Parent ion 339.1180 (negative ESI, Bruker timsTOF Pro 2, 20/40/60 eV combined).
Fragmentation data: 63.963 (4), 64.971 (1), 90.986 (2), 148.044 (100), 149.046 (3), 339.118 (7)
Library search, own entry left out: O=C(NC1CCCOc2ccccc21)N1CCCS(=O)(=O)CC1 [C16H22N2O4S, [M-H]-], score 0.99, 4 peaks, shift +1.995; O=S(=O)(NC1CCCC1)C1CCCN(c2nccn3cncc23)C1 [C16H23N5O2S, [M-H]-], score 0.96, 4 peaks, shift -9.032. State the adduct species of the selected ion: [M-H]-. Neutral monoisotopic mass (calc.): 340.1257. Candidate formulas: C16H21FN2O3S (-1.2 ppm), C18H25ClO2S (-3.2 ppm), C16H18F2N2O4 (+5.3 ppm), C15H24Cl2F2N2 (-9.4 ppm); 70 CHNOPSFCl formulas within 10 ppm. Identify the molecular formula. C16H21FN2O3S. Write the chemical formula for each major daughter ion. 148.044 C5H10NO2S-; 63.963 O2S-. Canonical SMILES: O=C(NCc1ccc(C2CC2)cc1F)N1CCCS(=O)(=O)CC1. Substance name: N-[(4-cyclopropyl-2-fluorophenyl)methyl]-1,1-dioxo-1lambda6,4-thiazepane-4-carboxamide.
